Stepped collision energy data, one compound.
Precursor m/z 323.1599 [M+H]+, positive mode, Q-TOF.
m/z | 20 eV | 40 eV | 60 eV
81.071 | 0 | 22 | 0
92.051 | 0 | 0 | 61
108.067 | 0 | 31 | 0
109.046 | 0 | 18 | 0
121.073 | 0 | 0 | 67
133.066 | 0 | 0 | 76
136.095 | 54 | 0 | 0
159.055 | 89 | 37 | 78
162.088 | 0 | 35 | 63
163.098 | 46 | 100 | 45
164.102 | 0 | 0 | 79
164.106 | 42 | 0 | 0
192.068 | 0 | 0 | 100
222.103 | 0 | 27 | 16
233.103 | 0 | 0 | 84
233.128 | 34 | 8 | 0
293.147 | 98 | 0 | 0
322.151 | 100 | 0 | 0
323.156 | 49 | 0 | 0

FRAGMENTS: 322.151 C17H18N6O+, 293.147 C16H17N6+, 163.098 C8H11N4+, 162.088 C8H10N4+, 159.055 C9H7N2O+, 108.067 C6H8N2+
FORMULA: C17H18N6O
SMILES: CNc1cc2c(nn1)CCN(C(=O)c1cn3c(C)cccc3n1)C2
